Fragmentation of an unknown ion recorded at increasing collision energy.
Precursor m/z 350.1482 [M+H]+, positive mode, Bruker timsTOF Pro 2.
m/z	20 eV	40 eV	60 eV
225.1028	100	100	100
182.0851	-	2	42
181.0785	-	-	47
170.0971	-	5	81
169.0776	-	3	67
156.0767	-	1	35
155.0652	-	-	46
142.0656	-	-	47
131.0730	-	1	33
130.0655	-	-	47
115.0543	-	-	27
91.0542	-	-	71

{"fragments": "225.1028 C14H13N2O+; 91.0542 C7H7+", "formula": "C18H18F3N3O", "smiles": "Cc1ccccc1-n1nc(C(=O)N2CCC2C(F)(F)F)c2c1CCC2"}
